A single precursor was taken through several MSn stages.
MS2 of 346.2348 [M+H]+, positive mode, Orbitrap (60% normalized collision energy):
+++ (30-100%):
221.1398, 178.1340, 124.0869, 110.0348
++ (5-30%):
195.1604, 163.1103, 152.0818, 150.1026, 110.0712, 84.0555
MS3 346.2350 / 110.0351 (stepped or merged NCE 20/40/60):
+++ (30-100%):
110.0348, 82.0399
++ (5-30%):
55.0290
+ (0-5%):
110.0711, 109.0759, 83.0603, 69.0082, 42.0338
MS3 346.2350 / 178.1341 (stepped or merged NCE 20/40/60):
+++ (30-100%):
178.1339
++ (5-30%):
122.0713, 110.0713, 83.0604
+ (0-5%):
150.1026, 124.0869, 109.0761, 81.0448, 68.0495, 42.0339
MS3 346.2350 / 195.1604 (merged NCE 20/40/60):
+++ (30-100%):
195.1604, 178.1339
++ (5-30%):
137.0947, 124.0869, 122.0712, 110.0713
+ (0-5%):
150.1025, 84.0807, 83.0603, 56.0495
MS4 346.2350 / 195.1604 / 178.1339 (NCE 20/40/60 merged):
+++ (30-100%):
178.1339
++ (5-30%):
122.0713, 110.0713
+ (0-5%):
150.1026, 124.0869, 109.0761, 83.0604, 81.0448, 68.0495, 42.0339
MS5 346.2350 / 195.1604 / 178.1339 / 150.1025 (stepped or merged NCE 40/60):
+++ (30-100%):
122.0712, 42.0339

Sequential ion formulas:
C17H28N7O+, minus C13H24N4 gives C4H4N3O+
C17H28N7O+, minus C7H12N4O gives C10H16N3+
C17H28N7O+, minus C7H9N3O gives C10H19N4+, minus H3N gives C10H16N3+, minus C2H4 gives C8H12N3+
- From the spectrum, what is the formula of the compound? C17H27N7O
- Predicted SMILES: CCCn1nccc1NC(=O)NC1CCCN(c2cc(C)nn2C)C1
